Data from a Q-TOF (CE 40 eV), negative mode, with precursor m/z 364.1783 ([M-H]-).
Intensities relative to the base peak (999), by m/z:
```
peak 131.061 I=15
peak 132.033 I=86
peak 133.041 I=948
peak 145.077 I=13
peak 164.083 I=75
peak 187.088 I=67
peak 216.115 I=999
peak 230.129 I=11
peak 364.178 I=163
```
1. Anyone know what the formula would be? C20H23N5O2
2. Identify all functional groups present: amide; benzene ring; piperidine; imidazole; pyrazole
3. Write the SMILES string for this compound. O=C(c1[nH]nc2c1CCCC2)N1CCC(n2c(=O)[nH]c3ccccc32)CC1
